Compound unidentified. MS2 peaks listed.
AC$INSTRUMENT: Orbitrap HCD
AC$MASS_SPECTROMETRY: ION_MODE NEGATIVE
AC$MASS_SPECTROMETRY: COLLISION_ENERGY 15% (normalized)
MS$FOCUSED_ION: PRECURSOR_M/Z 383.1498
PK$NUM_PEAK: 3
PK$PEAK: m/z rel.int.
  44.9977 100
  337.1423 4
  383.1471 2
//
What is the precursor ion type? [M+HCOO]-. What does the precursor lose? CH2O2 (formic acid from the adduct) to 337.1423. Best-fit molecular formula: C16H23ClN4O2. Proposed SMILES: O=C(NC1CCOCC1)N1C2CCC1CC(n1cc(Cl)cn1)C2.
